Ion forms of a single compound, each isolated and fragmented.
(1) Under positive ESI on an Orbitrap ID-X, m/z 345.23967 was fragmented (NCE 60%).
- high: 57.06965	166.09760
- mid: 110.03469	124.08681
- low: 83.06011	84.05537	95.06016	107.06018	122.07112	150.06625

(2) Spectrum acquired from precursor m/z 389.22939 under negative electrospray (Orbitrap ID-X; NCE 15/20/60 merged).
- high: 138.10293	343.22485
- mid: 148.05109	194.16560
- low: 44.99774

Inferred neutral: 344.2324 from 345.23967 as [M+H]+; 344.2312 from 389.22939 as [M+HCOO]-
{"formula": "C18H28N6O", "fragments": "from the [M+H]+ precursor, 166.09760 C8H12N3O+, 124.08681 C6H10N3+, 122.07112 C6H8N3+, 95.06016 C5H7N2+, 57.06965 C4H9+", "smiles": "Cc1nccc(CNC(=O)Nc2cc(C(C)(C)C)nn2C(C)(C)C)n1"}
